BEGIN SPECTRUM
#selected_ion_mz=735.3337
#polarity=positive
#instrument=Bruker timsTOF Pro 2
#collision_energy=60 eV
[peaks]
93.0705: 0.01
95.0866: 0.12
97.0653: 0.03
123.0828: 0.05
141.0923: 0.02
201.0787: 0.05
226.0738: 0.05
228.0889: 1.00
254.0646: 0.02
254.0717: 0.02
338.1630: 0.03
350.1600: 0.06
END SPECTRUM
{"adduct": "[2M+H]+", "formula": "C19H21N5O3", "name": "3-(oxan-4-yl)-N-(4-{4-oxo-1H,4H,5H-pyrazolo[3,4-d]pyrimidin-1-yl}phenyl)propanamide", "smiles": "O=C(CCC1CCOCC1)Nc1ccc(-n2ncc3c(=O)[nH]cnc32)cc1"}
